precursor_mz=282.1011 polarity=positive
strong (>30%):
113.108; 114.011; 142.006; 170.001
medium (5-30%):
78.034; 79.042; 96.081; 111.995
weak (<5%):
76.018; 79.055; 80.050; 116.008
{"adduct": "[M+H]+", "neutral_mass": "281.0931", "formula": "C13H16ClN3O2", "fragments": "142.006 C6H5ClNO+; 114.011 C5H5ClN+; 113.108 C6H13N2+; 111.995 C5H3ClN+; 79.042 C5H5N+; 78.034 C5H4N+", "smiles": "CC(C)CCc1noc(Cn2ccc(Cl)cc2=O)n1", "instrument": "Bruker timsTOF Pro 2", "collision_energy": "20/40/60 eV combined", "ccs": "237.9"}
